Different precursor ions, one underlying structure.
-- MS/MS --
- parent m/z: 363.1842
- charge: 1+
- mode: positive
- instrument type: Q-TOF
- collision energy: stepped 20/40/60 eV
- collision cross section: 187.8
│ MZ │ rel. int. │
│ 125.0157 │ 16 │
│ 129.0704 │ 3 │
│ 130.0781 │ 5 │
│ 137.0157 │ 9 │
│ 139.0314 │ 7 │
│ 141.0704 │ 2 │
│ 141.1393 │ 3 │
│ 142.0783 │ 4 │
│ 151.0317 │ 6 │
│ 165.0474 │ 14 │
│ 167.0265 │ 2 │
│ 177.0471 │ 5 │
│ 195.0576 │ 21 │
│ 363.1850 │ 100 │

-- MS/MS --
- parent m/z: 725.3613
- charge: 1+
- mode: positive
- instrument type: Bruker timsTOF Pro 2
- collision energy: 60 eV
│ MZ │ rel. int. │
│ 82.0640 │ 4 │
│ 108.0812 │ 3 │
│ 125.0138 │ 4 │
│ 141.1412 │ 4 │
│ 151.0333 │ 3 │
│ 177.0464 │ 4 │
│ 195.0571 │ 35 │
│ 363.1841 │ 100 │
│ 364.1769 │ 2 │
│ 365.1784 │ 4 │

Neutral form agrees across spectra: 362.1769 from 363.1842 as [M+H]+; 362.1770 from 725.3613 as [2M+H]+.
Formula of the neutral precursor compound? C20H27ClN2O2. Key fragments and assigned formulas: from the [M+H]+ precursor, 195.0576 C11H12ClO+, 165.0474 C10H10Cl+, 139.0314 C8H8Cl+, 137.0157 C8H6Cl+, 125.0157 C7H6Cl+. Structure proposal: c1cc(Cl)ccc1C1(C(=O)N2CCCC3(CCNC3)C2)CCOCC1. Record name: 7-[4-(4-chlorophenyl)oxane-4-carbonyl]-2,7-diazaspiro[4.5]decane.
